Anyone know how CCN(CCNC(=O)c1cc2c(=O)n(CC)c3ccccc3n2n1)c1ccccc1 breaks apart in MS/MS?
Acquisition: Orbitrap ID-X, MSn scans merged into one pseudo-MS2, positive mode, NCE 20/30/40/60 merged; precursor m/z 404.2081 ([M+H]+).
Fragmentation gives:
45.0335=6
90.0338=8
129.0447=13
131.0604=5
156.0555=29
211.0615=38
212.0456=7
239.0928=51
240.0768=16
283.1191=100
404.2075=5
